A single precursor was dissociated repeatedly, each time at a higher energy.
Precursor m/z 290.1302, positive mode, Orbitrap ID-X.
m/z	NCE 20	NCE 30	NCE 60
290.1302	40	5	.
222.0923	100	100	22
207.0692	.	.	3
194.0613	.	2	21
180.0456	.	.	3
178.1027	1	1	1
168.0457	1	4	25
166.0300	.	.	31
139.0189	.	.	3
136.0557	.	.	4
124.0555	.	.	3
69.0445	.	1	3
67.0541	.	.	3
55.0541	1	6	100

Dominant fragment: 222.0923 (C12H13FNO2+) at low energy, 55.0541 (C4H7+) at high energy.
1. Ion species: [M+H]+
2. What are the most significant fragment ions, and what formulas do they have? 222.0923 C12H13FNO2+, 194.0613 C10H9FNO2+, 168.0457 C8H7FNO2+, 166.0300 C8H5FNO2+, 55.0541 C4H7+
3. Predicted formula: C15H16FN3O2
4. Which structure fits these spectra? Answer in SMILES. O=C(O)c1cc(F)cc(N2CCC(n3cccn3)CC2)c1
5. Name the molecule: 3-(4-(1H-PYRAZOL-1-YL)PIPERIDIN-1-YL)-5-FLUOROBENZOIC ACID
